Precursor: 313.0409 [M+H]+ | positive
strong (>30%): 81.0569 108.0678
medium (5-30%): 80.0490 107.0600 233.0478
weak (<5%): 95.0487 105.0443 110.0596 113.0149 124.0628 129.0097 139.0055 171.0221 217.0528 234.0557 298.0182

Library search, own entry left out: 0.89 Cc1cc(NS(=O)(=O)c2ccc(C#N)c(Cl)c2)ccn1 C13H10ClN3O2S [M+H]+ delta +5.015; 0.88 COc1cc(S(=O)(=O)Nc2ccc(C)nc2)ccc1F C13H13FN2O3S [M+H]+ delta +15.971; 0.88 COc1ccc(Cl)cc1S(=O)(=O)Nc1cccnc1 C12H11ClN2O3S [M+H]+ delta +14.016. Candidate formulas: C10H7F2N6O2P (0.0 ppm), C13H13ClN2O3S (+0.3 ppm), C6H12F4N4O2S2 (-0.5 ppm); 50 CHNOPSFCl formulas within 5 ppm. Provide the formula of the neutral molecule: C13H13ClN2O3S. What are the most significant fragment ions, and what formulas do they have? 108.0678 C6H8N2+; 107.0600 C6H7N2+; 80.0490 C5H6N+. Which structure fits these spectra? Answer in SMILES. O=S(=O)(Nc1ccnc(C)c1)c1cc(Cl)ccc1OC. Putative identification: 5-chloro-2-methoxy-N-(2-methylpyridin-4-yl)benzene-1-sulfonamide. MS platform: Orbitrap ID-X. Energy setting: NCE 60%.
